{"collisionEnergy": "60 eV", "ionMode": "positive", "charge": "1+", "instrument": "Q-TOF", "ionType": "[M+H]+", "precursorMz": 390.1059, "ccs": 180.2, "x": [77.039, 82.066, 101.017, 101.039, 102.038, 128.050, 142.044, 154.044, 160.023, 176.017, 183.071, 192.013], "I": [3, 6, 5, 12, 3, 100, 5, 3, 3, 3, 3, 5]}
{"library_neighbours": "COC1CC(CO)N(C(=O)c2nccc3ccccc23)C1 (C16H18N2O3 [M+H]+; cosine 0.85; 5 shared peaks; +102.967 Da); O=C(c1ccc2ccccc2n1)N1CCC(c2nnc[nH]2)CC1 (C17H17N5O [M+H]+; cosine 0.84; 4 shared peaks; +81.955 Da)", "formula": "C17H19N5O2S2", "fragments": "192.013 C9H6NO2S+; 142.044 C5H8N3S+; 128.050 C9H6N+; 101.017 C3H5N2S+; 82.066 C5H8N+", "groups": "sulfonamide; benzene ring; pyridine", "smiles": "Cc1nsc(N2CCCN(S(=O)(=O)c3cccc4cccnc34)CC2)n1", "name": "8-{[4-(3-methyl-1,2,4-thiadiazol-5-yl)-1,4-diazepan-1-yl]sulfonyl}quinoline"}
